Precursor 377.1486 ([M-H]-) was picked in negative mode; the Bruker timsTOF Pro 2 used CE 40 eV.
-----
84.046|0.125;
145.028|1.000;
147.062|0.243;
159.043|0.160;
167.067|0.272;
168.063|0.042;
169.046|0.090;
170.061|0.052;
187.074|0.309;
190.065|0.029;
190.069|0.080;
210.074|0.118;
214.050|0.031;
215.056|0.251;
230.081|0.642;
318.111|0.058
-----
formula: C20H21F3N2O2
precursor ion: C20H20F3N2O2-
groups: amide, benzene ring, trifluoromethyl
smiles: CC(=O)NC(CC(=O)NC(C)c1cccc(C(F)(F)F)c1)c1ccccc1
